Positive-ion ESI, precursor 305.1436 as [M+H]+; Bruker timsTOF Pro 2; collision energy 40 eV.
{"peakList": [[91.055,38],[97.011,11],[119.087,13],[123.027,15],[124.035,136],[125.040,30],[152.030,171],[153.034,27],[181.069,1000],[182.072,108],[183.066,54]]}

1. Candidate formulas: C7H22ClFN8S (+0.8 ppm), C15H20N4OS (+1.8 ppm), C13H25N2O2PS (-3.7 ppm), C13H22FN2O3P (+3.7 ppm), C17H18F2N2O (-7.9 ppm); 31 CHNOPSFCl formulas within 10 ppm
2. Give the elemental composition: C15H20N4OS
3. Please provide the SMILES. CCc1cc(C(=O)N2CC(n3cncn3)C2)sc1CCC
4. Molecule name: 1-[1-(4-ethyl-5-propylthiophene-2-carbonyl)azetidin-3-yl]-1H-1,2,4-triazole
